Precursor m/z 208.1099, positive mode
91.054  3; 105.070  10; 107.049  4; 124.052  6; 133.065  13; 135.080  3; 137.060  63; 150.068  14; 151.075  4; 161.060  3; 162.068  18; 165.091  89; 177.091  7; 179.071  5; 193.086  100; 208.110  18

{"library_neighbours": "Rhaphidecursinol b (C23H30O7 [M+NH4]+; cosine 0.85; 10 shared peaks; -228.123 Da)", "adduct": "[M]+", "candidate_formulas": "C5H16N6OS (-0.9 ppm), C12H16O3 (+2.4 ppm), C9H17FO4 (-3.1 ppm), C10H18F2S (+3.5 ppm)", "formula": "C12H16O3", "neutral_losses": "CH3 (a methyl radical) to 193.086", "class": "Anisoles", "name": "alpha-Asarone", "smiles": "CC=Cc1cc(OC)c(OC)cc1OC", "instrument": "Orbitrap ID-X", "collision_energy": "NCE 30"}
